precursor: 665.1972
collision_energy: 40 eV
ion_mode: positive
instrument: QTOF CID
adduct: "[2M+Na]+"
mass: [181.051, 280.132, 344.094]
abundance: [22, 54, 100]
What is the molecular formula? C16H19NO4S
MS2 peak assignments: 344.094 C16H19NNaO4S+
Annotation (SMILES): O=S(=O)(CC1CCCCO1)Nc1cccc2cccc(O)c12
